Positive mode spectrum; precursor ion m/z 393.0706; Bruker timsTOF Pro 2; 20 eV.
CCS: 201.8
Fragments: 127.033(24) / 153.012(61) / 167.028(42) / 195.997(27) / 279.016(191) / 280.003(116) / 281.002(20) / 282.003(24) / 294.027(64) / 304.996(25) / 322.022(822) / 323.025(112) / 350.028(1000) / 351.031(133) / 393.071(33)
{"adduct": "[M+H]+", "neutral_mass": "392.0622", "formula": "C16H14ClFN6OS", "fragments": "350.028 C14H10ClFN5OS+, 167.028 C7H7N2OS+, 153.012 C6H5N2OS+", "groups": "amide; tertiary amine; benzene ring; thiazole; aryl fluoride; aryl chloride", "smiles": "CN1CCc2nc(NC(=O)c3cn(-c4cccc(Cl)c4F)nn3)sc2C1"}
